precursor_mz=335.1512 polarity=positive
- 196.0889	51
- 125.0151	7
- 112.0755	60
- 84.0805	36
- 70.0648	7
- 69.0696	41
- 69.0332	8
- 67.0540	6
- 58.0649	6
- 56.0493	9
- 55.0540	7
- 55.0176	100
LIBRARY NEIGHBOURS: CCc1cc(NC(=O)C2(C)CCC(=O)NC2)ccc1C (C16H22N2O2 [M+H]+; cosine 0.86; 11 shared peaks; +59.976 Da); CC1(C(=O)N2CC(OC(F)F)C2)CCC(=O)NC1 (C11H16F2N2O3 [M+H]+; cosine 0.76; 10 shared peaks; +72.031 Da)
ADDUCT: [M+H]+
NEUTRAL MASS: 334.1448
FORMULA: C18H23ClN2O2
PRECURSOR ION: C18H24ClN2O2+
FRAGMENTS: 196.0889 C11H15ClN+, 112.0755 C6H10NO+, 84.0805 C5H10N+, 70.0648 C4H8N+, 69.0696 C5H9+, 69.0332 C4H5O+, 56.0493 C3H6N+, 55.0176 C3H3O+
DIAGNOSTIC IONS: 125.0151 = chlorobenzyl; 84.0805 = tetrahydropyridinium (piperidine type)
SMILES: Clc1cccc(C2CCN(C(=O)C3(C)CCC(=O)NC3)CC2)c1
INSTRUMENT: Orbitrap ID-X
COLLISION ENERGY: NCE 60
